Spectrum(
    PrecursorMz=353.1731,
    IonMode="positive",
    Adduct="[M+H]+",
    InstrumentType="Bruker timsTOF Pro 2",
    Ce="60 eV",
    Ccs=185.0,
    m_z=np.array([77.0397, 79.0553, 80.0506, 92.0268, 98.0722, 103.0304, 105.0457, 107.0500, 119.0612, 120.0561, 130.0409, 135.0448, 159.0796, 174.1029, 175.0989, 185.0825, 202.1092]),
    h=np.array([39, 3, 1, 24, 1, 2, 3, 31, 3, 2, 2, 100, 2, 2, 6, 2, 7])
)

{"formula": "C18H20N6O2", "rdbe": "12", "groups": "amide, methoxy, benzene ring, pyrazole", "smiles": "CCc1nc(C2CN(C(=O)c3ccc(OC)cc3)Cc3cn[nH]c32)n[nH]1"}
